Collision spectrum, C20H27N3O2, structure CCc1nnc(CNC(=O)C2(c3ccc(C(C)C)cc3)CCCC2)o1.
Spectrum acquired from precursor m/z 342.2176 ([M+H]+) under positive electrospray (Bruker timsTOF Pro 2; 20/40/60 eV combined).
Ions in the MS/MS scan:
low, up to 5%: m/z 99.056 [C4H7N2O+]; 117.071 [C9H9+]
mid, 5 to 30%: m/z 91.055 [C7H7+]; 105.071 [C8H9+]; 128.083 [C5H10N3O+]; 145.102 [C11H13+]
high, over 30%: m/z 133.102 [C10H13+]; 187.150 [C14H19+]
